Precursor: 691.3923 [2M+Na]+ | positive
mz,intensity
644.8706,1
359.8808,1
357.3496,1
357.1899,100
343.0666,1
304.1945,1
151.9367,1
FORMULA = C17H26N4O3
INSTRUMENT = Bruker timsTOF Pro 2
COLLISION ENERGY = 60 eV
CCS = 245.9
